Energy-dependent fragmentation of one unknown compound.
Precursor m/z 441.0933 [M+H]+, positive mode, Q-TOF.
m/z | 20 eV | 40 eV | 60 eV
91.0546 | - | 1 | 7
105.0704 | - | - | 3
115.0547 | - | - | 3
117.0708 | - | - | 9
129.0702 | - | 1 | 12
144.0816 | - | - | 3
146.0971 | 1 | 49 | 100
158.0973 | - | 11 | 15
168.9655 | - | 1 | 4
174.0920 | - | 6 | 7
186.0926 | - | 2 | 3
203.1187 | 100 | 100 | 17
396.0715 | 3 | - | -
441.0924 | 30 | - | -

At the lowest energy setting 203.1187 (C12H15N2O+) is the base peak; at the highest, 146.0971 (C10H12N+) is.
Neutral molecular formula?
C21H21BrN4O2
Report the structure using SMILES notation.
c1(CN2CCC(C(N)=O)(c3ccccc3)C2)nc(Cc2cccc(Br)c2)no1
